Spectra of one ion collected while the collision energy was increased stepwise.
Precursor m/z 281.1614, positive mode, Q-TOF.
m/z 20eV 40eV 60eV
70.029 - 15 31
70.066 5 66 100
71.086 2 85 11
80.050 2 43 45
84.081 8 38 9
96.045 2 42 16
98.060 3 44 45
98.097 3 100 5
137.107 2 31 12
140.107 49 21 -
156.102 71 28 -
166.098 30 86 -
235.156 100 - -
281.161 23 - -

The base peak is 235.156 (C12H19N4O+) when the collision energy is low and 70.066 (C4H8N+) when it is high.
adduct: [M+H]+
formula: C13H20N4O3
smiles: CC(C)CCn1cc(C(=O)N2CCCC2C(=O)O)nn1
